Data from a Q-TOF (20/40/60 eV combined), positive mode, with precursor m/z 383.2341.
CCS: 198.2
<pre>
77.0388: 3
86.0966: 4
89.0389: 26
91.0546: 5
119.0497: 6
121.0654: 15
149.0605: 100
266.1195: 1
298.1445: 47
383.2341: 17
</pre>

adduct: [M+H]+
candidate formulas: C16H36ClN4O2P (+1.0 ppm), C23H30N2O3 (+3.1 ppm), C17H31N6O2P (+5.8 ppm), C18H30F4N2O2 (+6.5 ppm), C18H39ClN2S2 (+6.6 ppm); 45 CHNOPSFCl formulas within 10 ppm
formula: C23H30N2O3
neutral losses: C5H11N (piperidine) to 298.1445
diagnostic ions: 91.0546 = benzyl/tropylium, 77.0388 = phenyl
rdbe: 10
smiles: COCc1cccc(C(=O)NCC(c2ccccc2OC)N2CCCCC2)c1
